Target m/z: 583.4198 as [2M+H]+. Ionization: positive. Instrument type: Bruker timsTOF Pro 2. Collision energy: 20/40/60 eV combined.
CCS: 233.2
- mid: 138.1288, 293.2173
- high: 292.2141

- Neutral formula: C15H25N5O
- Identify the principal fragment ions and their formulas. 292.2141 C15H26N5O+, 138.1288 C9H16N+
- In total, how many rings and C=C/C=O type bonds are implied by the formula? 6
- Any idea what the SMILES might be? CCn1nncc1CNC(=O)C1NCCC2CCCCC21
